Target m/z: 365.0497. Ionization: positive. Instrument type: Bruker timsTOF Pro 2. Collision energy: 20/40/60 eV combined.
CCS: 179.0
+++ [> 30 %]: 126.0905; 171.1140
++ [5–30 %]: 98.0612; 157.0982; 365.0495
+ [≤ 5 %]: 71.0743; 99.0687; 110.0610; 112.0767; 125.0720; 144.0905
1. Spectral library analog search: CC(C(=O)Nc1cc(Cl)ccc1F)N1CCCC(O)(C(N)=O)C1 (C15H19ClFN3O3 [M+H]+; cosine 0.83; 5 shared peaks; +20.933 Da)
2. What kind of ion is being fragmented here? [M+H]+
3. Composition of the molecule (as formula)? C14H18Cl2N2O3S
4. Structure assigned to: 1-[2-(2,5-dichlorobenzenesulfinyl)ethyl]-4-hydroxypiperidine-4-carboxamide
5. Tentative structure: C(CN1CCC(O)(C(N)=O)CC1)S(=O)c1cc(Cl)ccc1Cl
